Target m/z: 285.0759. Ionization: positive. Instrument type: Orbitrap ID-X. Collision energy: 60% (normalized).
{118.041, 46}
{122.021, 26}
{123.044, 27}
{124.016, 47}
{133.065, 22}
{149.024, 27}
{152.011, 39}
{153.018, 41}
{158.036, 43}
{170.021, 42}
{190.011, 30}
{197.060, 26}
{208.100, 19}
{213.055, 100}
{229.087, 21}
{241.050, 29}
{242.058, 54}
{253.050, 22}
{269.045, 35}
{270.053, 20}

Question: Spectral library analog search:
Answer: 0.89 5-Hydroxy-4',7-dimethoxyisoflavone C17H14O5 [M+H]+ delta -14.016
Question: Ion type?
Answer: [M+H]+
Question: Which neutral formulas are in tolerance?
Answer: C16H12O5 (+0.5 ppm), C10H5FN10 (+1.3 ppm), C9H18ClN2O4P (-2.3 ppm), C8H16N2O7S (+2.8 ppm), C10H18Cl2N2O3 (-2.9 ppm); 20 CHNOPSFCl formulas within 5 ppm
Question: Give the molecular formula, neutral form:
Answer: C16H12O5
Question: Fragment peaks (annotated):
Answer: 269.045 C15H9O5+; 242.058 C14H10O4+; 241.050 C14H9O4+; 153.018 C7H5O4+; 118.041 C8H6O+
Question: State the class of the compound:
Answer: Phenylpropanoids and polyketides > Isoflavonoids > O-methylated isoflavonoids
Question: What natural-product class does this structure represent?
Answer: Shikimates and Phenylpropanoids / Isoflavonoids
Question: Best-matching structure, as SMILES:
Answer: COc1ccc(-c2coc3cc(O)cc(O)c3c2=O)cc1
Question: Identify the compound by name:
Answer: biochanin A
Question: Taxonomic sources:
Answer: Trifolium pratense, Trifolium repens, among others
